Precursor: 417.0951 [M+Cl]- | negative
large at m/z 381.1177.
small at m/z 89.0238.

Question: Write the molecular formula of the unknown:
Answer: C17H17F3N4O3
Question: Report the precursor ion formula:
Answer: C17H17ClF3N4O3-
Question: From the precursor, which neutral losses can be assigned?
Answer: ClH (hydrogen chloride) to 381.1177
Question: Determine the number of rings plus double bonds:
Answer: 10
Question: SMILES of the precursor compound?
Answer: C(F)(F)(F)c1cc(C(=O)Nc2cccc(C(=O)N3CCOCC3)c2C)n[nH]1
Question: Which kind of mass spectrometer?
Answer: Orbitrap ID-X
Question: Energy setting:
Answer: 20% (normalized)
